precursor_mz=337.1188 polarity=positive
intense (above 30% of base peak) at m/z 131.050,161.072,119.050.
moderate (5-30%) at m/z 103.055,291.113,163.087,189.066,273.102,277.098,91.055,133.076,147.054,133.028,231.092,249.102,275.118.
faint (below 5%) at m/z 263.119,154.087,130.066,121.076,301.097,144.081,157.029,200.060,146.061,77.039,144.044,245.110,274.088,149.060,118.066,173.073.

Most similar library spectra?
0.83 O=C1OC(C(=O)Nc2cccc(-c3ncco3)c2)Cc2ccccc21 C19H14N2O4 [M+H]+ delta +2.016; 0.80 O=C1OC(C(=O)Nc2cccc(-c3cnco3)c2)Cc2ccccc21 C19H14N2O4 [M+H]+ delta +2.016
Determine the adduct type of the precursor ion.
[M+H]+
Molecular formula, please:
C19H16N2O4
PRECURSOR_FORMULA:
C19H17N2O4+
Substructure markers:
91.055 = benzyl/tropylium
Can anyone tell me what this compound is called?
1-oxo-N-(2-oxo-1,2,3,4-tetrahydroquinolin-6-yl)-3,4-dihydro-1H-2-benzopyran-3-carboxamide
Structure, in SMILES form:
O=C1CCc2cc(NC(=O)C3Cc4ccccc4C(=O)O3)ccc2N1
MS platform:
Bruker timsTOF Pro 2
Energy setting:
40 eV
CCS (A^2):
191.5
